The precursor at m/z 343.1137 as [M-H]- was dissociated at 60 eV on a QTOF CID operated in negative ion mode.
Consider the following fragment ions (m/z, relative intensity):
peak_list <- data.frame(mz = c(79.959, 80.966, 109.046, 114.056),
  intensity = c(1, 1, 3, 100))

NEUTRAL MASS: 344.1206
FORMULA: C15H21FN2O4S
FRAGMENTS: 114.056 C5H8NO2-
SMILES: CCC(Cc1ccc(F)cc1)NS(=O)(=O)N1CCCC1C(=O)O
